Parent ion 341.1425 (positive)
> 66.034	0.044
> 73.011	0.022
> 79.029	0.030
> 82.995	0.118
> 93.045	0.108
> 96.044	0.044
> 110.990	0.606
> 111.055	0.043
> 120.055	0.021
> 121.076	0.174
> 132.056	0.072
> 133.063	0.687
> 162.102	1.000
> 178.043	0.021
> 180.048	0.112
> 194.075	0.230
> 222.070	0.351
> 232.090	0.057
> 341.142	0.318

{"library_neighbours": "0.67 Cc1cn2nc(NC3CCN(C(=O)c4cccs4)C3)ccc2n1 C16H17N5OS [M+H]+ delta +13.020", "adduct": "[M+H]+", "candidate_formulas": "C10H16N10O4 (-1.1 ppm), C18H20N4OS (-1.6 ppm), C13H20F4N4S (+2.2 ppm), C11H17FN10S (+2.9 ppm), C13H23F2N2O4P (-3.3 ppm); 28 CHNOPSFCl formulas within 5 ppm", "formula": "C18H20N4OS", "rdbe": "11", "groups": "amide; pyridine; pyrrolidine; thiophene; imidazole", "smiles": "CCCc1nc2cccnc2n1C1CCN(C(=O)c2ccsc2)C1", "name": "3-{2-PROPYL-3H-IMIDAZO[4,5-B]PYRIDIN-3-YL}-1-(THIOPHENE-3-CARBONYL)PYRROLIDINE", "instrument": "Orbitrap ID-X, MSn scans merged into one pseudo-MS2", "collision_energy": "NCE 20/30/40/60 merged"}
